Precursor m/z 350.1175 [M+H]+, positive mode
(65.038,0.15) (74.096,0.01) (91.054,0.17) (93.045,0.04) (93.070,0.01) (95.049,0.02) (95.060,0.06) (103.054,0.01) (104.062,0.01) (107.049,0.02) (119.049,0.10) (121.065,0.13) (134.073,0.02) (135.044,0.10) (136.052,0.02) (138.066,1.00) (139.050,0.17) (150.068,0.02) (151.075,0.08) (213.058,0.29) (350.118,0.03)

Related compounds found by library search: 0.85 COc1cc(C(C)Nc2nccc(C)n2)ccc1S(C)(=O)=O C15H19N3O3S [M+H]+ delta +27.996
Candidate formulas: C9H25ClN5O3PS (-0.6 ppm), C16H19N3O4S (+1.7 ppm), C9H13F6N7O (+4.7 ppm); 44 CHNOPSFCl formulas within 5 ppm
Neutral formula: C16H19N3O4S
Assign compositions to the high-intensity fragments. 213.058 C10H13O3S+, 138.066 C6H8N3O+, 95.060 C5H7N2+, 93.045 C5H5N2+, 91.054 C7H7+
Propose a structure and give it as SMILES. COc1cc(C(C)NC(=O)c2ccc(C)nn2)ccc1S(C)(=O)=O
Instrument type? Orbitrap ID-X
CE: NCE 15/20/60 merged
